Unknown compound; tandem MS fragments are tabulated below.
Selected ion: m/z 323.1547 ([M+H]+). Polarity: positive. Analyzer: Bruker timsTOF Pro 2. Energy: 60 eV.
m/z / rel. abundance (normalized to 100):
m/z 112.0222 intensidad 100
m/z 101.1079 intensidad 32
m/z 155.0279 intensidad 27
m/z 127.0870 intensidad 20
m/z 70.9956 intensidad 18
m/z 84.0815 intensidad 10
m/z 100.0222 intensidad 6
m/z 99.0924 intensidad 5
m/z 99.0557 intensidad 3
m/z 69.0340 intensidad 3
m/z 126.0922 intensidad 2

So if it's [M+H]+, the molecule itself is 323.1547 - 1.0073 = 322.1474 Da.
38 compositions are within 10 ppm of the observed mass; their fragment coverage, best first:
C12H23FN4O3S -0.2 ppm, 100%
C13H27N2O3PS -1.8 ppm, 100%
C15H22N4O2S +3.3 ppm, 100%
Result: C15H22N4O2S (+3.3 ppm, RDBE 7). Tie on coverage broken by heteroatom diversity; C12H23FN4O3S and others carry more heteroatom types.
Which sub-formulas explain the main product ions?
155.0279 C6H7N2OS+, loss of C9H16N2O
127.0870 C6H11N2O+, loss of C9H12N2OS
112.0222 C5H6NS+, loss of C10H17N3O2
101.1079 C5H13N2+, loss of C10H10N2O2S
100.0222 C4H6NS+, loss of C11H17N3O2
99.0924 C5H11N2+, loss of C10H12N2O2S
84.0815 C5H10N+, loss of C10H13N3O2S
Proposed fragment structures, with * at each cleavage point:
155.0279 *C(=O)NCc1cnc(C)s1
112.0222 *Cc1cnc(C)s1
101.1079 *N1CCCN(*)CC1
100.0222 *c1cnc(C)s1
What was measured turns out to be Cc1ncc(CNC(=O)N2CCCN(C(=O)C3CC3)CC2)s1, i.e. C15H22N4O2S.
